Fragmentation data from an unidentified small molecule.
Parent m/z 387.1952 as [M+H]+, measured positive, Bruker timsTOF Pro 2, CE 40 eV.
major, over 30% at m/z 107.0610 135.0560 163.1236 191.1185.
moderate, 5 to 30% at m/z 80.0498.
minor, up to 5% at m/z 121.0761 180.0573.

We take [M+H]+, so the intact neutral weighs 387.1952 - 1.0073 = 386.1879 Da.
84 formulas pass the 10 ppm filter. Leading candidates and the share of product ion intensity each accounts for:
C16H24F2N6O3 +0.3 ppm, 100%
C21H27ClN4O +1.5 ppm, 100%
C20H27N4O2P +2.0 ppm, 100%
No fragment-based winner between C21H27ClN4O and C16H24F2N6O3; C21H27ClN4O is assigned (+1.5 ppm, RDBE 10).
Product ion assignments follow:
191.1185 C11H15N2O+, loss of C10H13ClN2
163.1236 C10H15N2+, loss of C11H13ClN2O
135.0560 C7H7N2O+, loss of C14H21ClN2
107.0610 C6H7N2+, loss of C15H21ClN2O
80.0498 C5H6N+, loss of C16H22ClN3O
Top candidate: N-[1-(4-chlorophenyl)pyrrolidin-3-yl]-5-cyclopropyl-1-(2-methylpropyl)-1H-pyrazole-4-carboxamide, C21H27ClN4O, SMILES Clc1ccc(N2CCC(NC(=O)c3cnn(CC(C)C)c3C3CC3)C2)cc1
Stereochemistry: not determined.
